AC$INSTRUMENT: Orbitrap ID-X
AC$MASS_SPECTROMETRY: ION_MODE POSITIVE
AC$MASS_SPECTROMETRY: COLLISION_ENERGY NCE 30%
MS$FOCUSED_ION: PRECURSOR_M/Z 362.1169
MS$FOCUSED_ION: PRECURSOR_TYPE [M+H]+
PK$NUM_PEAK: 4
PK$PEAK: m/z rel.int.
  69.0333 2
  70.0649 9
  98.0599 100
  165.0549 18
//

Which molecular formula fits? C17H19N3O4S
What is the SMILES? COc1ccc(C(=O)N(CN2CCCC2=O)c2nccs2)cc1OC
